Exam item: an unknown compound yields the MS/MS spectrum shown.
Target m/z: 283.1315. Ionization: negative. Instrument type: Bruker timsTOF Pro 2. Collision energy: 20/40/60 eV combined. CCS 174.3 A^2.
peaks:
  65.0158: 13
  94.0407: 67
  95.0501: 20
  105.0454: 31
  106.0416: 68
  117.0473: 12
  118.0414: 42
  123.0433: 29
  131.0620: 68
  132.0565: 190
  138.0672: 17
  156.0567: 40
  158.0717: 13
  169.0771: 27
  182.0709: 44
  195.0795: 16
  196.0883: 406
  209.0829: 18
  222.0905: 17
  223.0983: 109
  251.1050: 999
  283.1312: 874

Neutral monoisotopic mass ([M-H]-): 283.1315 + 1.0073 = 284.1388 Da
10 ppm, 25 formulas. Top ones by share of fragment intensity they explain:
C14H16N6O +0.8 ppm, 99%
C10H21FN2O6 +1.4 ppm, 78%
C11H17FN6O2 -3.3 ppm, 95%
C12H21N4O2P -5.1 ppm, 76%
C18H20O3 -8.7 ppm, 80%
Selected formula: C14H16N6O (error +0.8 ppm, RDBE 10).
Fragment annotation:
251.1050 C13H11N6-, loss of methanol (CH4O)
196.0883 C12H10N3-, loss of C2H5N3O
182.0709 C11H8N3-, loss of C3H7N3O
156.0567 C9H6N3-, loss of C5H9N3O
132.0565 C7H6N3-, loss of C7H9N3O
131.0620 C8H7N2-, loss of C6H8N4O
118.0414 C6H4N3-, loss of C8H11N3O
106.0416 C5H4N3-, loss of C9H11N3O
94.0407 C4H4N3-, loss of C10H11N3O
Candidate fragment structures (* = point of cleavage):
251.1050 *C1CN(c2nccc(C)c2C#N)CC1c1c[nH]nn1
182.0709 *C1CN(c2nccc(C)c2C#N)CC1*
156.0567 *CN(C*)c1nccc(C)c1C#N
132.0565 *N(*)c1nccc(C)c1C#N
What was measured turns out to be COC1CN(c2nccc(C)c2C#N)CC1c1c[nH]nn1, i.e. C14H16N6O.
